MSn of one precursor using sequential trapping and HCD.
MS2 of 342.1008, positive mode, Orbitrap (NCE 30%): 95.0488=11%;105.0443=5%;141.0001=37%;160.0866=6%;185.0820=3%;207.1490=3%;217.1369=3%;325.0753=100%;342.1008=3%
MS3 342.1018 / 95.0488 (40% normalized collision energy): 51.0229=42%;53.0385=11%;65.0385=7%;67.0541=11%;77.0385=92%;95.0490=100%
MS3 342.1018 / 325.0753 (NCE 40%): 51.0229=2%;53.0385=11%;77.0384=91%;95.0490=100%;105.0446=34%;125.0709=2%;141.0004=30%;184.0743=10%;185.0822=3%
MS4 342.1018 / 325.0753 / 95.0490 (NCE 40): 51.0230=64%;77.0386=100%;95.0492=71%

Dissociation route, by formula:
C16H16N5O2S+, minus H3N gives C16H13N4O2S+
Adduct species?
[M+H]+
Give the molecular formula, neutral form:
C16H15N5O2S
Chemical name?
2-(benzenesulfonyl)-1-(4-methylquinazolin-2-yl)guanidine
Output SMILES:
Cc1nc(NC(N)=NS(=O)(=O)c2ccccc2)nc2ccccc12
